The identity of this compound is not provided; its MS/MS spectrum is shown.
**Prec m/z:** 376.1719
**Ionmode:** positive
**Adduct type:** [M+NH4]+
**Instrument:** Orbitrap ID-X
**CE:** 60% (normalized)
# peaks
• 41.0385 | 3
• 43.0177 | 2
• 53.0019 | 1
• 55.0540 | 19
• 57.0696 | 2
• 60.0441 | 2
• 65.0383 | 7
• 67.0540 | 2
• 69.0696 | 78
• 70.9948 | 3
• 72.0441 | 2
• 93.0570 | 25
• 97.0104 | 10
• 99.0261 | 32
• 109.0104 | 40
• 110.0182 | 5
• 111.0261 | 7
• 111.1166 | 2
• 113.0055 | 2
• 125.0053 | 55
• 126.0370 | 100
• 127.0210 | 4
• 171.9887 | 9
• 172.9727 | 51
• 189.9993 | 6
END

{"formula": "C16H26N2O3S2", "rdbe": "5", "smiles": "CC(=O)NCCc1ccc(S(=O)(=O)NC2CCCCCCC2)s1"}
